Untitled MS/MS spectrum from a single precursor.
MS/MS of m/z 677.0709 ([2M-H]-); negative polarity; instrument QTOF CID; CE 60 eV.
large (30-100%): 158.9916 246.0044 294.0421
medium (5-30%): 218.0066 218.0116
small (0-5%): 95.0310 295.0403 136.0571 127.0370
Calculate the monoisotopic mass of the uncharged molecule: 339.0388
Which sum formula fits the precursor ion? C24H23F6N2O10S2-
Formula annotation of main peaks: 95.0310 C3H5F2O-
The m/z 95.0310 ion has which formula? C3H5F2O-
Determine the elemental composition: C12H12F3NO5S
DBE: 6
Moieties: carboxylic acid, alcohol, sulfonamide, benzene ring, piperidine, aryl fluoride
Q: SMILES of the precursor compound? O=C(O)c1ccc(S(=O)(=O)N2CCC(O)C(F)(F)C2)cc1F
